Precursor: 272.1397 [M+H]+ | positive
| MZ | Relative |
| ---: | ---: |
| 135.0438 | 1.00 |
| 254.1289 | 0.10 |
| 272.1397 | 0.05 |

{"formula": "C15H17N3O2", "fragments": "254.1289 C15H16N3O+, 135.0438 C8H7O2+", "diagnostic_ions": "135.0438 = methylenedioxybenzyl or methoxybenzoyl", "groups": "amide, methoxy, benzene ring, pyrazole", "smiles": "C1(c2[nH]nc(NC(=O)c3ccccc3OC)c2C)CC1", "instrument": "Orbitrap ID-X", "collision_energy": "NCE 30%"}
